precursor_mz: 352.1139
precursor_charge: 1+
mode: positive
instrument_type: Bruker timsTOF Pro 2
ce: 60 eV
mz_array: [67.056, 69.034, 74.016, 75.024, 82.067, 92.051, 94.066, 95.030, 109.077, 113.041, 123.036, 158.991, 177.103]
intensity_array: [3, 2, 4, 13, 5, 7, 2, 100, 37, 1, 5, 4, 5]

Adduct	[M+H]+
Candidate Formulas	C16H18FN3O3S (+3.8 ppm), C15H26ClNO2S2 (-7.8 ppm), C11H21N5O4S2 (+8.9 ppm), C15H18ClN5O3 (-9.1 ppm); 92 CHNOPSFCl formulas within 10 ppm
Formula	C16H18FN3O3S
Precursor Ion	C16H19FN3O3S+
Groups	sulfonamide; benzene ring; aryl fluoride
Smiles	O=S(=O)(NC1(c2noc(C3CC3)n2)CCCC1)c1ccc(F)cc1
